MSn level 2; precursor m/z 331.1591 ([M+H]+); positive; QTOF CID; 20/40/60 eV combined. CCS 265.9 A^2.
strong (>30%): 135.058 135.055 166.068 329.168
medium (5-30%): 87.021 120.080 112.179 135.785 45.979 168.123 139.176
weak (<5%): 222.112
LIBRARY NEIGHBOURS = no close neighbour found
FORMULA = C17H22N4OS
GROUPS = urea, pyridine, thiazole
SMILES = Cc1nc2c(s1)CCCC2CN(C)C(=O)Nc1cnccc1C
